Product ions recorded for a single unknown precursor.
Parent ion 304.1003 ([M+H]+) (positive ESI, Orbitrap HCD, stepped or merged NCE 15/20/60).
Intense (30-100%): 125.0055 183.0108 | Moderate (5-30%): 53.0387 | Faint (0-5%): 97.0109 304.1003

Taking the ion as [M+H]+, the neutral mass is 304.1003 - 1.0073 = 303.0930 Da.
Formula: C16H17NO3S, +0.4 ppm, RDBE 9 (one of 23 candidates at 5 ppm).
How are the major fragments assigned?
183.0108 C8H7O3S+, loss of C8H11N
125.0055 C6H5OS+, loss of C10H13NO2
97.0109 C5H5S+, loss of C11H13NO3
Fragment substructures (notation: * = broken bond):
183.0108 *C(=O)COC(=O)c1ccc(C)s1
125.0055 *C(=O)c1ccc(C)s1
97.0109 *c1ccc(C)s1
The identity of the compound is CCN(C(=O)COC(=O)c1ccc(C)s1)c1ccccc1, formula C16H17NO3S.
